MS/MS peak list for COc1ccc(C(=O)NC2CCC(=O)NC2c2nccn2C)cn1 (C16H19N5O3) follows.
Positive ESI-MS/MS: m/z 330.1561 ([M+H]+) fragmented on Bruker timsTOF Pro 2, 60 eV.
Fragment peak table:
80.0503:19[C5H6N+] 81.0344:7[C5H5O+] 83.0612:32[C4H7N2+] 93.0214:39 95.0133:74[C5H3O2+] 95.0612:10[C5H7N2+] 96.0686:7[C5H8N2+] 108.0449:67[C6H6NO+] 124.0876:14[C6H10N3+] 133.0763:8[C8H9N2+] 136.0399:100[C7H6NO2+] 136.0878:22[C7H10N3+]
